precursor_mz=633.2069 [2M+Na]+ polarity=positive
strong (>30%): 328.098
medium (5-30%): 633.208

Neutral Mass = 305.1086
Formula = C16H19NO3S
Instrument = Bruker timsTOF Pro 2
Collision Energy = 20 eV
Ccs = 288.2
